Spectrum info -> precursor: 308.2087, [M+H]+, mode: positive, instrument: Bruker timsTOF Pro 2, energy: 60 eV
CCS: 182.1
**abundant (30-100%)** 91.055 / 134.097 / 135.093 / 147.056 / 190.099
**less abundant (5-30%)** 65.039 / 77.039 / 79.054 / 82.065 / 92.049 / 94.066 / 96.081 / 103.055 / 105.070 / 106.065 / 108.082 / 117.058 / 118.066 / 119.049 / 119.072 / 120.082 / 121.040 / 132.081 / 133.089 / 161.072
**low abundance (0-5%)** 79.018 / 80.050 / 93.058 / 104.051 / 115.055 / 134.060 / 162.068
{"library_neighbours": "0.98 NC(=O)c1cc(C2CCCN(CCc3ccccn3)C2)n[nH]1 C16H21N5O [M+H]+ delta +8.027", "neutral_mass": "307.2008", "candidate_formulas": "C15H25N5O2 (+1.9 ppm), C10H26ClN9 (+4.7 ppm), C10H23F2N9 (-9.8 ppm); 10 CHNOPSFCl formulas within 10 ppm", "formula": "C15H25N5O2", "precursor_ion": "C15H26N5O2+", "fragments": "190.099 C10H12N3O+; 147.056 C8H7N2O+; 135.093 C8H11N2+; 118.066 C8H8N+; 106.065 C7H8N+; 79.054 C6H7+; 77.039 C6H5+; 65.039 C5H5+", "groups": "amide, tertiary amine, piperidine, pyrazole", "smiles": "CCC(C)NC(=O)CN1CCCC(c2cc(C(N)=O)[nH]n2)C1"}
